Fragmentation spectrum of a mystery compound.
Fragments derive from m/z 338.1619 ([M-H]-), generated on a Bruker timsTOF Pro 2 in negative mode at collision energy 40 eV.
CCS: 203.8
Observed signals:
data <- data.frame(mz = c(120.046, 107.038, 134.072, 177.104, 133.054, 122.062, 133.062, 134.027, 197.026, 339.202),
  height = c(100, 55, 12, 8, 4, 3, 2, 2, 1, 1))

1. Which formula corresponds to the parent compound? C18H21N5O2
2. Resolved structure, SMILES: c1nc(C2CC2)ncc1NC(=O)N1CCN(c2ccc(O)cc2)CC1
